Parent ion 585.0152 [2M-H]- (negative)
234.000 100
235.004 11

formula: C10H12ClNO5S
smiles: C(Oc1ccc(S(=O)(=O)NCC)cc1Cl)C(=O)O
instrument: Bruker timsTOF Pro 2
collision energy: 40 eV
ccs: 213.8
